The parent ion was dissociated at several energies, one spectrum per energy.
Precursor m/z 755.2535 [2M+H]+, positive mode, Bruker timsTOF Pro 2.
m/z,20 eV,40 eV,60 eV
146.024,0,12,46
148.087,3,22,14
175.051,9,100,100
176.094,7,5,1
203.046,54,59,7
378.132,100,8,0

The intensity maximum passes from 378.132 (C18H16N7O3+) at low energy to 175.051 (C9H7N2O2+) at high energy.
Question: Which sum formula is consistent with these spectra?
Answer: C18H15N7O3
Question: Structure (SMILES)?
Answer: Cc1ccc(NC(=O)Cn2c(=O)[nH]c3ccccc3c2=O)cc1-n1cnnn1
Question: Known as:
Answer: 2-(2,4-dioxo-1,2,3,4-tetrahydroquinazolin-3-yl)-N-[4-methyl-3-(1H-1,2,3,4-tetrazol-1-yl)phenyl]acetamide
